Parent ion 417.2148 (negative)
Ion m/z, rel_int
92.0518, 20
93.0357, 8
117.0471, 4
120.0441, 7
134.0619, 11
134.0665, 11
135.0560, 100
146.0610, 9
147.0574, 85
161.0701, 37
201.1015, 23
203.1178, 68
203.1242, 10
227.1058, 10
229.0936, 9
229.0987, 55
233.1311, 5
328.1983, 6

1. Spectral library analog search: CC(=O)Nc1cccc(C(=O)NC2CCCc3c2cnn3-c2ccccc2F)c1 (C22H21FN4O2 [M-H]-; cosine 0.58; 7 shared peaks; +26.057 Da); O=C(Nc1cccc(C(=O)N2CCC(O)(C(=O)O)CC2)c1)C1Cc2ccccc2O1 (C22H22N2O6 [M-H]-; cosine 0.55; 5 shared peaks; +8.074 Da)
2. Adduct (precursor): [M+HCOO]-
3. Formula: C20H28N4O3
4. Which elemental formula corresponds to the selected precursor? C21H29N4O5-
5. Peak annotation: 229.0987 C13H13N2O2-; 147.0574 C8H7N2O-; 135.0560 C7H7N2O-
6. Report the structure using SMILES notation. CC1CCCN(C(=O)C2CCN(C(=O)c3cccc(NC(N)=O)c3)CC2)C1
7. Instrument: Bruker timsTOF Pro 2
8. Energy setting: 60 eV
9. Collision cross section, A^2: 204.0
